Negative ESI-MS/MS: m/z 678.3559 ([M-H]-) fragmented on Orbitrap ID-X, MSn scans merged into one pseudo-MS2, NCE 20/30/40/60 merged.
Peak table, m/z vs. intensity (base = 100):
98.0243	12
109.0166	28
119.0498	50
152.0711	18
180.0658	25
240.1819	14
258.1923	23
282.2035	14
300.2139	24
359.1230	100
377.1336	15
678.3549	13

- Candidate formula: C30H49N9O9
- Annotation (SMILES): C(N)CCCC(NC(=O)C(N)CCCN=C(N)N)C(=O)NC(CC(=O)O)C(=O)NC(C(=O)NC(Cc1ccc(O)cc1)C(=O)O)C(C)C
- Record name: Thymopentin
